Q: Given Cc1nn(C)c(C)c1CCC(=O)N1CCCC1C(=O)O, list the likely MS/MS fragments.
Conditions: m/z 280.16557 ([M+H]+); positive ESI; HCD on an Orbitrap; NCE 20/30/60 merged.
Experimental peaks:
mz,intensity,formula
123.09147,999,C7H11N2+
280.16579,558,C14H22N3O3+
165.10235,289,C9H13N2O+
116.07060,109,C5H10NO2+
70.06492,83,C4H8N+
56.04929,69,C3H6N+
183.11299,43,
111.09139,41,C6H11N2+
55.01765,24,C3H3O+
